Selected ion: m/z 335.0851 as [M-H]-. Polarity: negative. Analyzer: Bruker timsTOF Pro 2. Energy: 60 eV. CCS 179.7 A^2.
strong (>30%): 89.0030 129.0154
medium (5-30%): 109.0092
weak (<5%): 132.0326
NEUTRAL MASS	336.0922
FORMULA	C16H14F2N2O4
FRAGMENTS	129.0154 C6H3F2O-; 109.0092 C6H2FO-; 89.0030 C6HO-
SMILES	COC(=O)N(C)c1ccc(NC(=O)c2c(O)cc(F)cc2F)cc1
